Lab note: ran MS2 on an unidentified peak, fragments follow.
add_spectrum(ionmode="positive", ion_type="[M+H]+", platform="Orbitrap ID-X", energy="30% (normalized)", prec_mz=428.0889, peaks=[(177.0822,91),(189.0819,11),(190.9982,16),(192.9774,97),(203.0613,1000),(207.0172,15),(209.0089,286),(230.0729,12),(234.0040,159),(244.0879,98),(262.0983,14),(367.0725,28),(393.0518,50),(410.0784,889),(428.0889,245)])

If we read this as [M+H]+, the neutral should be 428.0889 - 1.0073 = 427.0816 Da.
Taking C21H18FN3O2S2 from the 132 candidates at 5 ppm (-1.9 ppm error, RDBE 14).
Identify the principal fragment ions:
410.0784 C21H17FN3OS2+, loss of water (H2O)
244.0879 C13H11FN3O+, loss of C8H8OS2
234.0040 C11H8NOS2+, loss of C10H11FN2O
209.0089 C10H9OS2+, loss of C11H10FN3O
203.0613 C11H8FN2O+, loss of C10H11NOS2
192.9774 C9H5OS2+, loss of C12H14FN3O
177.0822 C10H10FN2+, loss of C11H9NO2S2
With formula C21H18FN3O2S2, the structure that explains the spectrum is Cn1nc(-c2ccc(F)cc2)cc1C(=O)NCC(O)c1ccc(-c2cccs2)s1.
